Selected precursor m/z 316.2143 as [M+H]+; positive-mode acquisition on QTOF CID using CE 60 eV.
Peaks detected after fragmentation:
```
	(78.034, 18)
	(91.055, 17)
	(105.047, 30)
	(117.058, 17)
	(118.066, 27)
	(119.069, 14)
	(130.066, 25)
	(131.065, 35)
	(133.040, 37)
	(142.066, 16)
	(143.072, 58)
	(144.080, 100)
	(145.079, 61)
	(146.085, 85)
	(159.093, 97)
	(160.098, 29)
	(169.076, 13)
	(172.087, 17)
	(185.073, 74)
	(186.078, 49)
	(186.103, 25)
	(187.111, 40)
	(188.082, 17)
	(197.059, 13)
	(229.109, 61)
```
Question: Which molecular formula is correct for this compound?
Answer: C17H25N5O
Question: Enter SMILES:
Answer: Cc1cc(C)n(-c2ccc(CNC(=O)NC(C)C(C)C)cn2)n1
